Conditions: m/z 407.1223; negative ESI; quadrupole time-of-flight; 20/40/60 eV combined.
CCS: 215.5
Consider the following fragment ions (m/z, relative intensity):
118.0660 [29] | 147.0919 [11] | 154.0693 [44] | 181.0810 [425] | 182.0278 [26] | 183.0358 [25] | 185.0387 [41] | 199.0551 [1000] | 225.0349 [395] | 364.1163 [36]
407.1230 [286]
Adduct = [M-H]-
Formula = C18H24N4O3S2
Fragments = 364.1163 C17H22N3O2S2-; 185.0387 C7H9N2O2S-; 181.0810 C9H13N2S-; 154.0693 C8H12NS-
Smiles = CCC1CCc2nc(NC(=O)NCc3ccc(S(N)(=O)=O)cc3C)sc2C1
